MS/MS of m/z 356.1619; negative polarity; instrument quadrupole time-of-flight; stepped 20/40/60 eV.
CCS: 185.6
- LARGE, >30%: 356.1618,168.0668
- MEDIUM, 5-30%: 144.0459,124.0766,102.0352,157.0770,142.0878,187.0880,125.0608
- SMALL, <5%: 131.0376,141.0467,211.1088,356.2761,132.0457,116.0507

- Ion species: [M-H]-
- State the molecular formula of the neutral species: C19H23N3O4
- Detected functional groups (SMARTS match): carboxylic acid; nitrile; urea; benzene ring; morpholine
- Proposed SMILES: N#Cc1cccc(C2CN(C(=O)NC3CCC(C(=O)O)CC3)CCO2)c1
